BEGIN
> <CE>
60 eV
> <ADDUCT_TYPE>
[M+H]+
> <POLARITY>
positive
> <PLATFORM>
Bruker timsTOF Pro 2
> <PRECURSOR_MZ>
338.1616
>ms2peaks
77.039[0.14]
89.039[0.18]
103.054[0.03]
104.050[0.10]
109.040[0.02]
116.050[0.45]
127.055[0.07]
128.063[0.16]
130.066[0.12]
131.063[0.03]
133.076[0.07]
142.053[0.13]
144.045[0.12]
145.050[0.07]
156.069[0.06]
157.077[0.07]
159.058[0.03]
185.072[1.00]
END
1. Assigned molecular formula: C18H19N5O2
2. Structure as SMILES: Cc1nn(-c2ccccc2)cc1C(=O)NC1CC(O)C1n1cccn1
